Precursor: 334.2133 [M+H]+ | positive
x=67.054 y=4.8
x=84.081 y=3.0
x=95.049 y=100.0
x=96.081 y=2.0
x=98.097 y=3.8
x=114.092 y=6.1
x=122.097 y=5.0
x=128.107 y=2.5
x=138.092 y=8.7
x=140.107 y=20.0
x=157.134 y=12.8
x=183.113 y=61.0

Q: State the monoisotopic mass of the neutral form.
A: 333.2052
Q: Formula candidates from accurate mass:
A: C18H27N3O3 (+2.3 ppm), C17H32ClNO3 (-3.1 ppm), C11H24FN9O2 (+7.0 ppm); 18 CHNOPSFCl formulas within 10 ppm
Q: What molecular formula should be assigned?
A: C18H27N3O3
Q: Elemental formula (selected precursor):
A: C18H28N3O3+
Q: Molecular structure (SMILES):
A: CC(c1ccco1)N(C(=O)NCC1CN2CCCC2CO1)C1CC1
Q: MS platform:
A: Bruker timsTOF Pro 2
Q: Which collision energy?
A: 40 eV
Q: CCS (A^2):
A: 181.2
